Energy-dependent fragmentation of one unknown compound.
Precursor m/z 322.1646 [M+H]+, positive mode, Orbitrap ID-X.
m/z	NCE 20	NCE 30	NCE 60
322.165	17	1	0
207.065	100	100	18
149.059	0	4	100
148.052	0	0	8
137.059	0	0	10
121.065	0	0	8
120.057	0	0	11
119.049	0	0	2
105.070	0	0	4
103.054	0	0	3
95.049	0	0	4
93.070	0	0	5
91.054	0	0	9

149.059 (C9H9O2+) becomes the base peak at high energy, while 207.065 (C11H11O4+) holds that role at low energy.
{"fragments": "207.065 C11H11O4+, 149.059 C9H9O2+, 120.057 C8H8O+", "formula": "C17H23NO5", "smiles": "Cc1cc(C(=O)NC(C)C2CCCO2)cc(C)c1OCC(=O)O"}
